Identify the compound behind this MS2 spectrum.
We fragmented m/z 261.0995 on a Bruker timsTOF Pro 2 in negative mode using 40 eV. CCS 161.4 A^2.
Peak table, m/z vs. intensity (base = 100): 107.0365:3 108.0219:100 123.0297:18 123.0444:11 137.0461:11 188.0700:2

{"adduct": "[M-H]-", "formula": "C12H14N4O3", "smiles": "COc1ccccc1OCC(=O)Nc1n[nH]c(C)n1"}
